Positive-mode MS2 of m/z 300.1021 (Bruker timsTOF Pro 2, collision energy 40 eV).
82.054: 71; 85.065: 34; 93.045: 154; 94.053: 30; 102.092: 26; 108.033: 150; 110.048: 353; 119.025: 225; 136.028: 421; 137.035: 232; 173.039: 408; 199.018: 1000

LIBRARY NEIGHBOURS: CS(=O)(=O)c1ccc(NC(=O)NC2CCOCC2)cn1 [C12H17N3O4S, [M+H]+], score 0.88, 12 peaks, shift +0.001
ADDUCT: [M+H]+
FORMULA: C12H17N3O4S
FRAGMENTS: 199.018 C7H7N2O3S+, 173.039 C6H9N2O2S+, 119.025 C6H3N2O+, 110.048 C5H6N2O+, 108.033 C5H4N2O+, 93.045 C5H5N2+, 85.065 C5H9O+, 82.054 C4H6N2+
RDBE: 6
SMILES: CS(=O)(=O)c1ccc(NC(=O)NCC2CCCO2)cn1
